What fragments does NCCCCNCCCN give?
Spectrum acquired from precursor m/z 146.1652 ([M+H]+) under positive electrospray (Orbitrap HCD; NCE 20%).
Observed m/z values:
m/z (Th): 72.0805, 112.1119, 129.1385, 146.1651, 58.0650, 75.0915, 84.0806, 55.0541, 82.0649
rel. int.: 999, 243, 115, 88, 66, 66, 37, 29, 21
